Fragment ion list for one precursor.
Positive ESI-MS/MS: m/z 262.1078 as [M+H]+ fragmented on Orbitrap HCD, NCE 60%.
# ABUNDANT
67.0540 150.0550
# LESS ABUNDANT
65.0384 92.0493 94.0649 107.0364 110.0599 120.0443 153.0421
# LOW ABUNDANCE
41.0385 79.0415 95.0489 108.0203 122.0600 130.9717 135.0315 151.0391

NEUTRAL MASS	261.1001
PRECURSOR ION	C14H16NO4+
FORMULA	C14H15NO4
SMILES	COc1cc(NC(=O)C2CC=CC2)ccc1C(=O)O
NAME	4-(cyclopent-3-ene-1-amido)-2-methoxybenzoic acid
